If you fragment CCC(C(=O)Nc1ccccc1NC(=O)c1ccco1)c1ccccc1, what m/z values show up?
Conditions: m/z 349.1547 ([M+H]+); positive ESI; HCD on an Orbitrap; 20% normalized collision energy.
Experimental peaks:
>30%: 119.0854 [C9H11+] 203.0815 [C11H11N2O2+]
5-30%: 91.0541 [C7H7+] 185.0710 [C11H9N2O+]
<5%: 237.1390 [C16H17N2+]
